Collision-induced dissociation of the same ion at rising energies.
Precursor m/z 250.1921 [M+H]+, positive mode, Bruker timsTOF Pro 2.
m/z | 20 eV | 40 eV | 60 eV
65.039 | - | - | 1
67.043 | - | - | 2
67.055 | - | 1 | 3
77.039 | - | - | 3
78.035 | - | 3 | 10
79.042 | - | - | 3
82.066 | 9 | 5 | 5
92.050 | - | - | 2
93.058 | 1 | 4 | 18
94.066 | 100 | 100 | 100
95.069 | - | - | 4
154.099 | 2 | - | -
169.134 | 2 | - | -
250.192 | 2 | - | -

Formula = C14H23N3O
Smiles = Cn1ccc(CNC(=O)NC2(C)CCCCC2)c1
